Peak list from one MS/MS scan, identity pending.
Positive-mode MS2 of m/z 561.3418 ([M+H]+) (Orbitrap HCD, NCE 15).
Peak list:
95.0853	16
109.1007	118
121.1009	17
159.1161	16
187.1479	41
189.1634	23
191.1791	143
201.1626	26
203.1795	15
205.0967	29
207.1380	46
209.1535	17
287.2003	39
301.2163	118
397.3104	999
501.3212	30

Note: [M+H]+ assumed; M = 561.3418 - 1.0073 = 560.3345 Da.
Formula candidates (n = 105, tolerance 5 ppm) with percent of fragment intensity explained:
C26H41FN10O3 -0.3 ppm, 100%
C32H48O8 -0.7 ppm, 98%
C28H44F4N4O3 -0.8 ppm, 100%
C29H40N10O2 +1.7 ppm, 100%
Candidate C32H48O8 preferred (-0.7 ppm, RDBE 9); candidates such as C29H40N10O2 achieve the same coverage only with more heteroatom kinds.
What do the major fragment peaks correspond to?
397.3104 C27H41O2+, loss of C5H8O6
301.2163 C20H29O2+, loss of C12H20O6
287.2003 C19H27O2+, loss of C13H22O6
207.1380 C13H19O2+, loss of C19H30O6
191.1791 C14H23+, loss of C18H26O8
187.1479 C14H19+, loss of C18H30O8
109.1007 C8H13+, loss of C24H36O8
Annotation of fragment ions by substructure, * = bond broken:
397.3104 *C1CC2C3(C)CCC(*)C(C)(C)C3CCC2(C)C2(C)CCC(C3(C)CCC(=O)O3)C12
Biosynthetic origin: Terpenoids; Triterpenoids; Dammarane and Protostane triterpenoids
Which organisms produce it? Betula pendula
Structure: C1CC2(C)C(CC(OC(C)=O)C3C(C4(C)CCC(=O)O4)CCC32C)C2(C)CCC(OC(=O)CC(=O)O)C(C)(C)C12 (C32H48O8).
